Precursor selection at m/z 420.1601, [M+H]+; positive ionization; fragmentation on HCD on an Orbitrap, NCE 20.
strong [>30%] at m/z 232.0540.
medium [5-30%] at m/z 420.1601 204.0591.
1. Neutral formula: C21H21N7OS
2. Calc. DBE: 15
3. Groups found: amide; benzene ring; pyrrolidine; thiophene; pyrimidine
4. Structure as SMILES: O=C(NCc1cccc(Cn2cncn2)c1)C1CCCN1c1ncnc2sccc12
